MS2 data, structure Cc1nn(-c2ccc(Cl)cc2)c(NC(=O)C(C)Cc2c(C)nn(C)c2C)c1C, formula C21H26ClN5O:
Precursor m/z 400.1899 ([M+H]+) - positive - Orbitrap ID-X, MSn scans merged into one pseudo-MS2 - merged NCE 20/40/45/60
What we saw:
42.0338 8 C2H4N+
56.0494 50 C3H6N+
75.0229 9 C6H3+
118.0650 8 C8H8N+
123.0915 69 C7H11N2+
128.0494 16
145.0759 55 C9H9N2+
146.0837 51 C9H10N2+
151.1229 17 C9H15N2+
164.0261 39
167.0371 8
222.0793 100 C11H13ClN3+
